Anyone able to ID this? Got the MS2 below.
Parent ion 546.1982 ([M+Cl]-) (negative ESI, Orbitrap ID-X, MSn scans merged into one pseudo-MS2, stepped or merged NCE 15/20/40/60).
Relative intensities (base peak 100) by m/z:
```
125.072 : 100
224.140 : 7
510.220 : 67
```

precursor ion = C23H37ClN5O4S2-
fragments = 510.220 C23H36N5O4S2-, 224.140 C11H18N3O2-, 125.072 C6H9N2O-
formula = C23H37N5O4S2
class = Benzenoids / Benzene and substituted derivatives
groups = amide, secondary amine, sulfonamide, thioether, benzene ring
smiles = CCNCCS(=O)(=O)NCC1(c2ccccc2)SC(NC(=O)C(C)(C)C)=NN1C(=O)C(C)(C)C
name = Litronesib
